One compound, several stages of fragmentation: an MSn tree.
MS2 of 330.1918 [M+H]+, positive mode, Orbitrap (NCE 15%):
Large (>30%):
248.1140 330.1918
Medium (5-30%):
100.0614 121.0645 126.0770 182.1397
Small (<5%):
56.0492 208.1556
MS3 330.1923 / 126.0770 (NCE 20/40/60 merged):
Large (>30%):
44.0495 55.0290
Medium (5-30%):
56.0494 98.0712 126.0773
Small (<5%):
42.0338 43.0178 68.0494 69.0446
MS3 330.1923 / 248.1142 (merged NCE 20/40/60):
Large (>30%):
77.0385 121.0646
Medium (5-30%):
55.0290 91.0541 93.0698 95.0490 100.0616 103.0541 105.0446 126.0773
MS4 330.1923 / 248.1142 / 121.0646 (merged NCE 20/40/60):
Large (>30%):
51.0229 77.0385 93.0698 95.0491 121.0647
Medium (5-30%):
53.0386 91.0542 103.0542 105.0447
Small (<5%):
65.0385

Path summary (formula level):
C17H24N5O2+, minus C13H16O2 gives C4H8N5+
C17H24N5O2+, minus C6H10 gives C11H14N5O2+, minus C3H5N5O gives C8H9O+
formula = C17H23N5O2
smiles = CC(Oc1ccccc1)C(=O)NCc1nnnn1C1CCCCC1
